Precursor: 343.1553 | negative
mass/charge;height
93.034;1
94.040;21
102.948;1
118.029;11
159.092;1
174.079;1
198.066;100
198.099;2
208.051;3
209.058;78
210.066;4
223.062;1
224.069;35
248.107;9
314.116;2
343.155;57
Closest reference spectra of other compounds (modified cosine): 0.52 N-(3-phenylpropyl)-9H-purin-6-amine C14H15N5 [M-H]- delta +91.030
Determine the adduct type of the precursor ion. [M-H]-
Formulas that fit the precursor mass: C13H24N6O3S (-1.4 ppm), C15H27F3O3S (-2.1 ppm), C21H20N4O (-3.3 ppm), C15H24F4O4 (+4.4 ppm); 26 CHNOPSFCl formulas within 5 ppm
From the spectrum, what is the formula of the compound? C21H20N4O
Precursor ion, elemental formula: C21H19N4O-
Which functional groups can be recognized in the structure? phenol; aniline nitrogen; benzene ring; imidazole
Inferred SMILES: CCc1cccc(C)c1Nc1c(-c2ccccc2O)nc2cnccn12
Compound: 2-{3-[(2-ethyl-6-methylphenyl)amino]imidazo[1,2-a]pyrazin-2-yl}phenol
Instrument: Orbitrap ID-X
Energy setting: NCE 45
